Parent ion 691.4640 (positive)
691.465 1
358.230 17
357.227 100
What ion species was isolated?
[2M+Na]+
Deduce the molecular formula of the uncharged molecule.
C18H30N4O2
Assign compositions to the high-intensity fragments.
357.227 C18H30N4NaO2+
Instrument:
Bruker timsTOF Pro 2
CE:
20/40/60 eV combined
Collision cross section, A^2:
281.9
